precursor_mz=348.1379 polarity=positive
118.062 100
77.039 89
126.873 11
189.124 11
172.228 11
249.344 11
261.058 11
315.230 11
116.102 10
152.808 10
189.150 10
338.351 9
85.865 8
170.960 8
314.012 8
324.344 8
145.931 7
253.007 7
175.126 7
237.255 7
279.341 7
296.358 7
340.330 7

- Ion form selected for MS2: [M+H]+
- Molecular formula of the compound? C17H21N3O3S
- What's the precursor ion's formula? C17H22N3O3S+
- Identify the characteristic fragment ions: 77.039 = phenyl
- Total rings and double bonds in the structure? 9
- In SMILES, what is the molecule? O=S1(=O)CCCN1c1ccc(C(C)NC(=O)c2cc[nH]c2C)cc1
- Compound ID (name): N-{1-[4-(1,1-dioxo-1lambda6,2-thiazolidin-2-yl)phenyl]ethyl}-2-methyl-1H-pyrrole-3-carboxamide
- MS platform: Bruker timsTOF Pro 2
- Which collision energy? 60 eV
- CCS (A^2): 195.0
